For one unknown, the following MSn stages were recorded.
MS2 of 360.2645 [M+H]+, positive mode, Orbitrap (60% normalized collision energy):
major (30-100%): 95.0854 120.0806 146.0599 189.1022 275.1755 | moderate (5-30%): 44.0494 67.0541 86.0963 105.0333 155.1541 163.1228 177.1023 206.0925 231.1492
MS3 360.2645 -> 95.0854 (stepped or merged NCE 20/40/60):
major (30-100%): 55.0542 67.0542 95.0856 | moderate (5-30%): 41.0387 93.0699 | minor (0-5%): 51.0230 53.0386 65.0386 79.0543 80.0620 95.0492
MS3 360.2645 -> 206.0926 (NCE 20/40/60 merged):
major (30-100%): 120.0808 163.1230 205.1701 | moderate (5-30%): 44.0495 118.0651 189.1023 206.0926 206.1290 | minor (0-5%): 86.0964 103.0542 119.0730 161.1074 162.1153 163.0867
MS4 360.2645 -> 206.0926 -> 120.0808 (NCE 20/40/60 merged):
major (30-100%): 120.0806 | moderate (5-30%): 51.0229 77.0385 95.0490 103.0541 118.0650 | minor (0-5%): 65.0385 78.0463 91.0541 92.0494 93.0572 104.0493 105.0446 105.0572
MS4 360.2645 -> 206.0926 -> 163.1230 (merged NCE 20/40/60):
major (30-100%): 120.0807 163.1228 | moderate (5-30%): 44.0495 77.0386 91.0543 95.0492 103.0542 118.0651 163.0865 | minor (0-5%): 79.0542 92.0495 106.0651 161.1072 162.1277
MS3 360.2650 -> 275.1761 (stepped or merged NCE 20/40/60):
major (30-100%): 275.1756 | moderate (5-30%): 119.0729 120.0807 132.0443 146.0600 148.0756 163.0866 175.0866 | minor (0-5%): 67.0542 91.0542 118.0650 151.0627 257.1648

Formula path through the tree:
C21H34N3O2+ -(C14H23N3O2)-> C7H11+
C21H34N3O2+ -(C5H11N)-> C16H23N2O2+
Q: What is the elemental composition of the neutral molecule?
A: C21H33N3O2
Q: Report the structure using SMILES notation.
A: CC(C)N1CCN(c2ccc(C(=O)NCC3CCCCC3O)cc2)CC1
